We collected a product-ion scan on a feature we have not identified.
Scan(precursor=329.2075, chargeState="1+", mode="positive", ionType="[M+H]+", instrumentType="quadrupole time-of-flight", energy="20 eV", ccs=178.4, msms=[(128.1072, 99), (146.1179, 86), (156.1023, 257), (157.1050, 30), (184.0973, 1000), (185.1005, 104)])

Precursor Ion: C16H29N2O5+
Formula: C16H28N2O5
Smiles: COC1CCCCN(CC(=O)N2CCC(OCCO)CC2)C1=O
